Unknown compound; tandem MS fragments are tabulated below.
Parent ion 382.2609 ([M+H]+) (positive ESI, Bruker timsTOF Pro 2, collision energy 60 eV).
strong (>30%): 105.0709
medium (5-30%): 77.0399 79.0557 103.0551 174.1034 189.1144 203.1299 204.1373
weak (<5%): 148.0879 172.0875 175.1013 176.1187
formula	C22H31N5O
smiles	Cc1cccc(CN(C)C(=O)c2nc(C)c(C)c(N3CCC(N(C)C)C3)n2)c1
